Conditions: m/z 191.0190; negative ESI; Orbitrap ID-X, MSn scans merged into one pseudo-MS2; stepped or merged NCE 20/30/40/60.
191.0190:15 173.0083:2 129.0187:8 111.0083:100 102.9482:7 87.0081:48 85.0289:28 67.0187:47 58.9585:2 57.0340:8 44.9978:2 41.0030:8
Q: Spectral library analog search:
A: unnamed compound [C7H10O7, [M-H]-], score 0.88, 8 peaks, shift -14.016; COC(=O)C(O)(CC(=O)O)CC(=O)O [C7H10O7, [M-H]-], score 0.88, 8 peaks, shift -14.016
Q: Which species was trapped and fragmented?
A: [M-H]-
Q: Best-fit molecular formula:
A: C6H8O7
Q: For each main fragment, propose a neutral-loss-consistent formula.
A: 111.0083 C5H3O3-; 87.0081 C3H3O3-; 67.0187 C4H3O-
Q: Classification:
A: Tricarboxylic acids and derivatives
Q: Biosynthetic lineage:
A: Fatty acids / Fatty Acids and Conjugates
Q: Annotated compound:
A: citric acid
Q: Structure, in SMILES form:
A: O=C(O)CC(O)(CC(=O)O)C(=O)O
Q: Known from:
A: Caenorhabditis elegans, Aronia melanocarpa and 18 more
